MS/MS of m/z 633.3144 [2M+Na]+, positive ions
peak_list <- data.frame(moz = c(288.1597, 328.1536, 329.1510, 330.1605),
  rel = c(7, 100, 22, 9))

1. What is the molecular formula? C17H23NO4
2. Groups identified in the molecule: carboxylic acid, amide, benzene ring
3. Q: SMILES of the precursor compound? C(CC(=O)O)c1cccc(NC(=O)C2CCOC2C(C)C)c1
4. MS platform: Bruker timsTOF Pro 2
5. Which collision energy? 60 eV
6. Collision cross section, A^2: 239.5
